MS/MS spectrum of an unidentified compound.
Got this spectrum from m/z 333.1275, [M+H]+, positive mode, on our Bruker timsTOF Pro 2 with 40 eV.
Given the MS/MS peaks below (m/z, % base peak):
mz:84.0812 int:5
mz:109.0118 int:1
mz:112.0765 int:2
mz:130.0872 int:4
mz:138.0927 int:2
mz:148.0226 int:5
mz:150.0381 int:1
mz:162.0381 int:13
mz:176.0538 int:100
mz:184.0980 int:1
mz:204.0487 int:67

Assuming [M+H]+, what neutral mass results? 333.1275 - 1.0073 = 332.1202 Da.
Formula: C17H20N2O3S, +2.3 ppm, RDBE 9 (one of 74 candidates at 10 ppm).
Can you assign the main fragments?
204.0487 C11H10NOS+, loss of C6H11NO2
176.0538 C10H10NS+, loss of C7H11NO3
162.0381 C9H8NS+, loss of C8H13NO3
148.0226 C8H6NS+, loss of C9H15NO3
130.0872 C6H12NO2+, loss of C11H9NOS
84.0812 C5H10N+, loss of C12H11NO3S
Portions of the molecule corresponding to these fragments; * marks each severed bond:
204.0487 *C(=O)CCCc1nc2ccccc2s1
176.0538 *CCCc1nc2ccccc2s1
162.0381 *CCc1nc2ccccc2s1
148.0226 *Cc1nc2ccccc2s1
Confirmed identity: 1-[4-(1,3-benzothiazol-2-yl)butanoyl]-3-methylpyrrolidine-3-carboxylic acid, C17H20N2O3S, CC1(C(=O)O)CCN(C(=O)CCCc2nc3ccccc3s2)C1
